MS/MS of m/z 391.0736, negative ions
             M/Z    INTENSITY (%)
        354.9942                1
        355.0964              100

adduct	[M+Cl]-
neutral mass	356.1040
candidate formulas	C18H17ClN4O2 (+0.5 ppm), C21H18F2OS (-1.2 ppm), C24H17FS (+2.0 ppm), C18H19F3O2S (-4.5 ppm); 55 CHNOPSFCl formulas within 5 ppm
formula	C18H17ClN4O2
smiles	COc1cc(Cl)cc(C(=O)NCCc2nc(-c3ccccc3)n[nH]2)c1
instrument	Orbitrap ID-X
collision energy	20% (normalized)
